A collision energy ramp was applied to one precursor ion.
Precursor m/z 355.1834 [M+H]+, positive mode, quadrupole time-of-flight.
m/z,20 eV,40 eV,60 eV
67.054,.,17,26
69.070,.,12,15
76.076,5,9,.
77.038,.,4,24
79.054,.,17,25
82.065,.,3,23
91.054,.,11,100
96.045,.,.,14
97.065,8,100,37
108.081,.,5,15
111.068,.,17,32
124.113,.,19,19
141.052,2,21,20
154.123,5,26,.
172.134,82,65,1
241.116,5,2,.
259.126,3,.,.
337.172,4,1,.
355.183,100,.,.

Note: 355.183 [C18H25F2N2O3+] is the top peak at low CE, replaced by 91.054 [C7H7+] once the energy is high.
Formula	C18H24F2N2O3
Smiles	CC1CN(C(=O)NC(c2ccccc2)C(F)F)CC2(CCOCC2)O1
